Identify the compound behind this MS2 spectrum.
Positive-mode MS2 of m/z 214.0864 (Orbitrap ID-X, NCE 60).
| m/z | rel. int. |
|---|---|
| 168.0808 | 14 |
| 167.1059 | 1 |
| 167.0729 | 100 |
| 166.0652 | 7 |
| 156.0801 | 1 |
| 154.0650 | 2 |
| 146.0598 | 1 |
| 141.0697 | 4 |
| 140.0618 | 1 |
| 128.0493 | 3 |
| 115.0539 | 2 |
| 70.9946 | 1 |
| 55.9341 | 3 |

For [M+H]+ the neutral molecule weighs 214.0864 - 1.0073 = 213.0791.
Formula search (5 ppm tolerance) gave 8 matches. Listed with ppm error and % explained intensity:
C13H11NO2 +0.7 ppm, 96%
C6H11N7S -2.5 ppm, 1%
C8H14F3NS -3.7 ppm, 1%
In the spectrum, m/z 167.0729 is attributed to C12H9N+ from C13H11NO2, which C6H11N7S cannot reproduce.
Record: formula C13H11NO2; mass accuracy +0.7 ppm; RDBE 9; chosen by fragment support.
Which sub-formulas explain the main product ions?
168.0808 C12H10N+, loss of formic acid (or H2O + CO) (CH2O2)
167.0729 C12H9N+, loss of CH3O2
166.0652 C12H8N+, loss of CH4O2
128.0493 C9H6N+, loss of C4H6O2
Conclusion: 1-(isoquinolin-1-yl)cyclopropane-1-carboxylic acid, C13H11NO2, O=C(O)C1(c2nccc3ccccc23)CC1.
